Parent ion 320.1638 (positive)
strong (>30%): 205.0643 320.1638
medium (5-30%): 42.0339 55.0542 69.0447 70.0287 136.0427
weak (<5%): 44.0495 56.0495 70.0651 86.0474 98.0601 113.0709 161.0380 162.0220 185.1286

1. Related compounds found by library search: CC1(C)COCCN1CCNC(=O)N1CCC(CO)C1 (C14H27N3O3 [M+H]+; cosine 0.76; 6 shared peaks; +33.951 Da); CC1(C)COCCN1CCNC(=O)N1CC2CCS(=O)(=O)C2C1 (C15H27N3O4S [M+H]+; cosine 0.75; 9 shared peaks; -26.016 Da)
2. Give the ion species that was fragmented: [M+H]+
3. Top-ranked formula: C13H25N3O4S
4. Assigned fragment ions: 205.0643 C7H13N2O3S+, 136.0427 C4H10NO2S+, 70.0287 C3H4NO+
5. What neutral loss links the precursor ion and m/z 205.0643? C6H13NO
6. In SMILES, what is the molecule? CC1(C)COCCN1CCNC(=O)N1CCS(=O)(=O)CC1
7. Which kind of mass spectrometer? Orbitrap ID-X, MSn scans merged into one pseudo-MS2
8. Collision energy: merged NCE 20/40/45/60
